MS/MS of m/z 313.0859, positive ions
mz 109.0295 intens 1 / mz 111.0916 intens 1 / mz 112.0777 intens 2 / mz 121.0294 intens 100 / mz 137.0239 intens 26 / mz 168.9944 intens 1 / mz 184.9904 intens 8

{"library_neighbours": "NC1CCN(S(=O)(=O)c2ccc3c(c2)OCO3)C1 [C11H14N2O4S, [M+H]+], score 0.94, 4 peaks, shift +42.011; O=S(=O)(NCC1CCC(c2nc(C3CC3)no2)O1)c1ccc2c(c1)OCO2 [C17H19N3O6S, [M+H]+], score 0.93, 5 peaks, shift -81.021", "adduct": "[M+H]+", "formula": "C13H16N2O5S", "smiles": "CC1NC(=O)CCC1NS(=O)(=O)c1ccc2c(c1)OCO2", "instrument": "Bruker timsTOF Pro 2", "collision_energy": "40 eV", "ccs": "171.1"}
